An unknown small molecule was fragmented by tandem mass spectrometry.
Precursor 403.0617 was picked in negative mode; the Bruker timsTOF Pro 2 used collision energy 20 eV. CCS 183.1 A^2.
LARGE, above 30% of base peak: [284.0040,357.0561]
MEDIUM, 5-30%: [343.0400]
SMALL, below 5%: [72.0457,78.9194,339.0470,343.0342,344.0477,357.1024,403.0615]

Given [M+HCOO]-, one obtains M = 403.0617 - 44.9982 = 358.0635 Da.
Elemental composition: C13H19BrN4O3, -1.6 ppm, RDBE 6.
Consistent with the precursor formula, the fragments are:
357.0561 C13H18BrN4O3-, loss of formic acid from the adduct (CH2O2)
343.0400 C12H16BrN4O3-, loss of C2H4O2
284.0040 C10H11BrN3O2-, loss of C4H9NO3
78.9194 Br-, loss of C14H20N4O5; bromide
Give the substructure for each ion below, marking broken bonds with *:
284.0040 *C1(O)CCCN(c2ncc(Br)c(OC)n2)C1
The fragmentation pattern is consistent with CNC(=O)CC1(O)CCCN(c2ncc(Br)c(OC)n2)C1, formula C13H19BrN4O3.
